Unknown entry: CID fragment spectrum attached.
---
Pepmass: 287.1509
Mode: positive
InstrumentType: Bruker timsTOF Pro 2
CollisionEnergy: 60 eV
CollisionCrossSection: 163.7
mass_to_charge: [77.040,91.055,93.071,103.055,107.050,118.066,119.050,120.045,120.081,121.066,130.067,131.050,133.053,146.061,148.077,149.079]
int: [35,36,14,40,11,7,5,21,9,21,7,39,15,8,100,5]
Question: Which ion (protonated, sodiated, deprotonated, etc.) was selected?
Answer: [M+H]+
Question: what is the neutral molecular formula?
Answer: C15H18N4O2
Question: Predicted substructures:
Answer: amide, secondary amine, benzene ring, pyrazole
Question: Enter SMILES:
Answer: CCn1cc(NC(=O)C2NCCOc3ccccc32)cn1
